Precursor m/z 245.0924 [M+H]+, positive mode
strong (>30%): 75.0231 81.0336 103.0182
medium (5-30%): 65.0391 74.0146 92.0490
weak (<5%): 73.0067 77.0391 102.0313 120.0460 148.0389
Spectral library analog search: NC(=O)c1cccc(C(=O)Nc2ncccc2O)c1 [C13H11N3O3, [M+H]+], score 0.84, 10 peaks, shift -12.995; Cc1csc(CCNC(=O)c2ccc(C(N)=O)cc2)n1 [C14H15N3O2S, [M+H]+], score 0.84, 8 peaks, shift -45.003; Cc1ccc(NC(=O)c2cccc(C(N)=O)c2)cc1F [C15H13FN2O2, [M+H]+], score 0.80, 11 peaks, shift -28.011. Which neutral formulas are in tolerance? C13H12N2O3 (+1.4 ppm), C6H18ClN4O2P (-1.9 ppm), C10H16ClF3O (+3.9 ppm), C8H12F4N2O2 (+6.7 ppm), C11H9FN6 (-8.8 ppm); 21 CHNOPSFCl formulas within 10 ppm. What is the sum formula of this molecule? C13H12N2O3. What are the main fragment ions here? 120.0460 C7H6NO+, 103.0182 C7H3O+, 92.0490 C6H6N+, 81.0336 C5H5O+, 77.0391 C6H5+, 75.0231 C6H3+, 74.0146 C6H2+, 65.0391 C5H5+. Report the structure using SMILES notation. NC(=O)c1cccc(C(=O)NCc2ccoc2)c1. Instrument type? Bruker timsTOF Pro 2. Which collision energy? 60 eV. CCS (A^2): 158.4.
